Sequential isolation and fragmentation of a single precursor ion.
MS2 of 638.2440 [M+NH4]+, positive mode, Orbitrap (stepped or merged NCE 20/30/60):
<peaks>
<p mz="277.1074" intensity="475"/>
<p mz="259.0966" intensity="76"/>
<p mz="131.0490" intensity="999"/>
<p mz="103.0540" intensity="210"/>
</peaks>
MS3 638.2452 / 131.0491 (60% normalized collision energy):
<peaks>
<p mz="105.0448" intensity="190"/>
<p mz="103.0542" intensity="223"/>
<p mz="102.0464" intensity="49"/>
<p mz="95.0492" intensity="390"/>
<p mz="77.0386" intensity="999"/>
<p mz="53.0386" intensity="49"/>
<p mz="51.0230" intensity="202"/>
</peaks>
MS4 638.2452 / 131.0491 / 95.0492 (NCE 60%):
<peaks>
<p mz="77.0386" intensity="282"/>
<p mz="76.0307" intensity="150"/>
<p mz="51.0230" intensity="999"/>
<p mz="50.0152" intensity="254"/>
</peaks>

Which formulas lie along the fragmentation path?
C30H40NO14+, minus C21H33NO13 gives C9H7O+, minus C3 gives C6H7O+
FORMULA: C30H36O14
CLASS: Terpene glycosides
SMILES: CC1=CC(=O)C2(OC3OC(C)C(O)C(O)C3OC(=O)C=Cc3ccccc3)C=COC(OC3OC(CO)C(O)C(O)C3O)C12
